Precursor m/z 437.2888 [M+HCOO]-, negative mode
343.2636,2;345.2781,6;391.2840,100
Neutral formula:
C24H40O4
Which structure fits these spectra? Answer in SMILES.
CC(CCC(=O)O)C1CCC2C3CCC4CC(O)CCC4(C)C3CC(O)C12C
Assigned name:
Deoxycholic acid
In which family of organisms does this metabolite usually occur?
Hominidae
MS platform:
Orbitrap ID-X
CE:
NCE 15/20/60 merged
